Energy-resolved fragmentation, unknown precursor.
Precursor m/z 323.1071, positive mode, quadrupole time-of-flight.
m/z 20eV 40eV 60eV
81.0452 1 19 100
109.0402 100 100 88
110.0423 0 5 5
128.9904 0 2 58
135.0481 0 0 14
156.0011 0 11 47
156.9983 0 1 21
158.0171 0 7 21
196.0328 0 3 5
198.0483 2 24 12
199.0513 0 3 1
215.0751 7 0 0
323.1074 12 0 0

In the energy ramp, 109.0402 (C5H5N2O+) starts as the base peak and 81.0452 (C4H5N2+) ends as it.
adduct: [M+H]+
formula: C15H16ClFN4O
smiles: O=C(Cc1ncc[nH]1)NC1CCN(c2ccc(F)c(Cl)c2)C1
